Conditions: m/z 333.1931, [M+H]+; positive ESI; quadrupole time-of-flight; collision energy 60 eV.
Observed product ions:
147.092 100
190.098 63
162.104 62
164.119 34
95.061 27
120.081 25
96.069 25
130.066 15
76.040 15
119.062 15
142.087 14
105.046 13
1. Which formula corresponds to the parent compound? C17H24N4O3
2. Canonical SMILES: COC(=O)NC1(C(=O)Nc2ccc(N3CCCC3)cn2)CCCC1
